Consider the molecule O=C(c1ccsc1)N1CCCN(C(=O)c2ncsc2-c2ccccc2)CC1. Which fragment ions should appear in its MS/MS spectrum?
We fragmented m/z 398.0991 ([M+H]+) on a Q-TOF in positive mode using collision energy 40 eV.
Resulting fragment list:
82.995 [2] (C4H3S+); 110.991 [84] (C5H3OS+); 133.011 [6]; 160.023 [3] (C9H6NS+); 188.017 [100] (C10H6NOS+); 206.028 [3] (C10H8NO2S+)
Collision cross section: 189.5
